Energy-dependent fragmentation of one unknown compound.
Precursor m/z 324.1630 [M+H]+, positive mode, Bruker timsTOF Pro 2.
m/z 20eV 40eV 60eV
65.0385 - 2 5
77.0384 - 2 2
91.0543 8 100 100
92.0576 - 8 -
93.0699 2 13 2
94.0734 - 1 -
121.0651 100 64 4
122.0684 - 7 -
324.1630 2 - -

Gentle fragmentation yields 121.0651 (C8H9O+) as the main ion, while stronger fragmentation makes 91.0543 (C7H7+) the main ion.
fragments	121.0651 C8H9O+; 93.0699 C7H9+; 91.0543 C7H7+
formula	C17H25NO3S
smiles	C1CCOC1CN(Cc1ccccc1OC)C(=O)C(C)SC
name	N-[(2-methoxyphenyl)methyl]-2-(methylsulfanyl)-N-[(oxolan-2-yl)methyl]propanamide
